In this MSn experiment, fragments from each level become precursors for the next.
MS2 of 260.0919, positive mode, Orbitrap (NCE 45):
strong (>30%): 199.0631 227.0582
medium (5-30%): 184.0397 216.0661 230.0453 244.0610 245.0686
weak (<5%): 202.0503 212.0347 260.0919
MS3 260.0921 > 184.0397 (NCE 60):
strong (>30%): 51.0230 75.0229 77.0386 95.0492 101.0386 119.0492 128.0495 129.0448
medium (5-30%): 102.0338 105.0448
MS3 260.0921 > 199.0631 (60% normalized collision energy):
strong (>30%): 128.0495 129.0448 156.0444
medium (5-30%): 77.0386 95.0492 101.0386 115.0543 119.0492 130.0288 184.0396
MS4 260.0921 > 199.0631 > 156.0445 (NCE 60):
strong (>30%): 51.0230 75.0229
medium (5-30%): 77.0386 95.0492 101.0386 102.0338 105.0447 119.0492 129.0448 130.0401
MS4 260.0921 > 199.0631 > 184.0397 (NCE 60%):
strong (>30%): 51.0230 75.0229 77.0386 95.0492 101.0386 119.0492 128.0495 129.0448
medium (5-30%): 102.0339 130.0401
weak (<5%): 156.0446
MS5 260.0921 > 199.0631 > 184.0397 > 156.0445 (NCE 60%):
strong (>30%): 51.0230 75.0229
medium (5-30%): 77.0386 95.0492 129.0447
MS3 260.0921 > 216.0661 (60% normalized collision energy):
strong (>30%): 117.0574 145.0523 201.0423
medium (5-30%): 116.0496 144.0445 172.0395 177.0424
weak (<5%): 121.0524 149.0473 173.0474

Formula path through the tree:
C14H14NO4+ -(C3H8O2)-> C11H6NO2+
C14H14NO4+ -(C2H5O2)-> C12H9NO2+ -(C2H3O)-> C10H6NO+
C14H14NO4+ -(C2H5O2)-> C12H9NO2+ -(CH3)-> C11H6NO2+ -(CO)-> C10H6NO+
C14H14NO4+ -(C2H4O)-> C12H10NO3+
1. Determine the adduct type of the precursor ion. [M+H]+
2. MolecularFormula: C14H13NO4
3. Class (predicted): Quinolines and derivatives / Furanoquinolines
4. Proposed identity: Skimmianine
5. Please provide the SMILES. COc1ccc2c(OC)c3ccoc3nc2c1OC
6. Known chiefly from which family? Rutaceae
